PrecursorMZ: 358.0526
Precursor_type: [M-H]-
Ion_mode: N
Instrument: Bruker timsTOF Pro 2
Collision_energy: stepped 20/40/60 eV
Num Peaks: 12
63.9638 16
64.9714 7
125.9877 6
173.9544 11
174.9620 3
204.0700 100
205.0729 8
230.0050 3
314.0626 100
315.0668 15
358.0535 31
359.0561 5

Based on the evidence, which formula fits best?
C15H18ClNO5S
Contained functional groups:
carboxylic acid; sulfonamide; benzene ring; aryl chloride
Output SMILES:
O=C(O)c1cc(Cl)cc(S(=O)(=O)N(CC2CCOC2)C2CC2)c1
